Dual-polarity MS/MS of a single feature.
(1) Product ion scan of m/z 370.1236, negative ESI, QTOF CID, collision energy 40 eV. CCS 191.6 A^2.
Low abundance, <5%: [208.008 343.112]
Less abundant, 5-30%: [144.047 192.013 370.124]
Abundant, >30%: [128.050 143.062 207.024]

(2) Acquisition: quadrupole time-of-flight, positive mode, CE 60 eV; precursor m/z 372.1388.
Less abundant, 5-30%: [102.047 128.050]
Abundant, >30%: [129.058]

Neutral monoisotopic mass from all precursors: 371.1309 from 370.1236 as [M-H]-, 371.1315 from 372.1388 as [M+H]+.
formula	C19H21N3O3S
fragments	from the [M-H]- precursor, 207.024 C9H7N2O2S-; 192.013 C9H6NO2S-; 144.047 C9H6NO-; 143.062 C9H7N2-
name	N-(3-cyclohexyl-4-methyl-1,2-oxazol-5-yl)isoquinoline-5-sulfonamide
smiles	Cc1c(C2CCCCC2)noc1NS(=O)(=O)c1cccc2cnccc12
